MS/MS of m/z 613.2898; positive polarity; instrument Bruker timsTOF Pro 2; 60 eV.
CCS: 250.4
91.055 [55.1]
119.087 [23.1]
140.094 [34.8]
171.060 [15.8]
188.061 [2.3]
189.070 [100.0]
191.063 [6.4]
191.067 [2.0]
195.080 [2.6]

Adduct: [2M+H]+
Neutral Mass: 306.1402
Formula: C16H22N2O2S
Diagnostic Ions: 91.055 = benzyl/tropylium
Smiles: CCC(c1ccccc1)S(=O)Cc1nnc(C(C)(C)C)o1
